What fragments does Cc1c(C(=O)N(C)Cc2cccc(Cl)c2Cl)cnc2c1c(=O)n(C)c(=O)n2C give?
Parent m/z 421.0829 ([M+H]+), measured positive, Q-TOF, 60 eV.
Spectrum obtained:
158.977(100) "C7H5Cl2+"
123.000(22) "C7H4Cl+"
175.050(16) "C9H7N2O2+"
147.055(16)
204.077(8) "C10H10N3O2+"
232.072(8) "C11H10N3O3+"
119.060(7)
89.039(4) "C7H5+"
120.045(4)
92.049(3)
132.961(3)
188.082(3) "C10H10N3O+"
99.000(2)
Ion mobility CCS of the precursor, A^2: 192.8
